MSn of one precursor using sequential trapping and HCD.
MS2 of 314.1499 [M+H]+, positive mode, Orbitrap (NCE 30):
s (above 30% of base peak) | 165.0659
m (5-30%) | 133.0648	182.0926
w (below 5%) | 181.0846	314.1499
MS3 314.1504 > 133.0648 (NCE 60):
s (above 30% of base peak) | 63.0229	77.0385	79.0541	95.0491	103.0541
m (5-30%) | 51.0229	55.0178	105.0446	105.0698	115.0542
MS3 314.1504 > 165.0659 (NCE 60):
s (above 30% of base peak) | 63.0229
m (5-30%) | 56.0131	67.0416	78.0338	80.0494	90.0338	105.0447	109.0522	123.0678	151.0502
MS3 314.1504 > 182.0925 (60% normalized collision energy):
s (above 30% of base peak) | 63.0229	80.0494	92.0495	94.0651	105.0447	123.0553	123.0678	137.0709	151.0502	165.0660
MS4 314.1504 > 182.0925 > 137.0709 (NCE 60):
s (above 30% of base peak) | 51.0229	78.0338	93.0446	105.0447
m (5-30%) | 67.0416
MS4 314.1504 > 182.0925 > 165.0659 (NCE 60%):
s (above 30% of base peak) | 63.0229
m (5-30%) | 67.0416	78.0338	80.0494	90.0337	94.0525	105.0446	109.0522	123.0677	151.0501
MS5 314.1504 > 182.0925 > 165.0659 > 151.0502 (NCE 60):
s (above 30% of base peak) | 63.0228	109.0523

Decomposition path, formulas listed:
C17H20N3O3+ -(C8H11N3O2)-> C9H9O+
C17H20N3O3+ -(C9H11NO)-> C8H9N2O2+
C17H20N3O3+ -(C9H8O)-> C8H12N3O2+ -(CH3NO)-> C7H9N2O+
C17H20N3O3+ -(C9H8O)-> C8H12N3O2+ -(H3N)-> C8H9N2O2+ -(CH2)-> C7H7N2O2+
1. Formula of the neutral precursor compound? C17H19N3O3
2. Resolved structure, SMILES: COc1cc(CNC(=O)NC2c3ccccc3CC2O)ccn1
